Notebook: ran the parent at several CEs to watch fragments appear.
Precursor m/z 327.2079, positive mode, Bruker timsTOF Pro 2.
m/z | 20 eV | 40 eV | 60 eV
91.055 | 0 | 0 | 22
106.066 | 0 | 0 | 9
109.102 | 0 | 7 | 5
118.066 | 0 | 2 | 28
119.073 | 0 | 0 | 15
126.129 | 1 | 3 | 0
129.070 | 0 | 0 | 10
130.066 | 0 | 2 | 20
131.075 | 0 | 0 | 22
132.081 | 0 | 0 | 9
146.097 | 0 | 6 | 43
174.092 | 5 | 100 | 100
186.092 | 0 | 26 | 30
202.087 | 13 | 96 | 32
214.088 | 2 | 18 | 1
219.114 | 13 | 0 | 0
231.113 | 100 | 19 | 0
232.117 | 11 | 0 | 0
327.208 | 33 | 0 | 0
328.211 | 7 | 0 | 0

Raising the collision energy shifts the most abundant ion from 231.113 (C13H15N2O2+) to 174.092 (C11H12NO+).
1. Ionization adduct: [M+H-H2O]+
2. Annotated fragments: 231.113 C13H15N2O2+, 219.114 C12H15N2O2+, 214.088 C13H12NO2+, 202.087 C12H12NO2+, 186.092 C12H12NO+, 174.092 C11H12NO+, 146.097 C10H12N+, 131.075 C9H9N+
3. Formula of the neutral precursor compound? C20H28N2O3
4. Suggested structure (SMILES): CC1(C)CCCC1(O)CNC(=O)Cc1cccc(N2CCCC2=O)c1
